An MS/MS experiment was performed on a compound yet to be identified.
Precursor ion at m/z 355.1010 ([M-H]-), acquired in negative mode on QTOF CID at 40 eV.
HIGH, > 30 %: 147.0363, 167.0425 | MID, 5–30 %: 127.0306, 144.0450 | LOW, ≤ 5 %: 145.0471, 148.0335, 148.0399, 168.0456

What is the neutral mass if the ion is [M-H]-? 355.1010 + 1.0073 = 356.1083 Da.
Formula: C18H14F2N4O2, -0.6 ppm, RDBE 13 (one of 101 candidates at 10 ppm).
Explaining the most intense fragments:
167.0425 C8H5F2N2-, loss of C10H8N2O2
147.0363 C8H4FN2-, loss of C10H9FN2O2
144.0450 C9H6NO-, loss of C9H7F2N3O
127.0306 C8H3N2-, loss of C10H10F2N2O2
Bond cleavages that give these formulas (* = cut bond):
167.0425 *c1c(C(F)F)nc2ccccn12
144.0450 *Cc1ccc2c(c1)CC(=O)N2
So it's O=C1Cc2cc(CNC(=O)c3c(C(F)F)nc4ccccn34)ccc2N1, which fits C18H14F2N4O2.
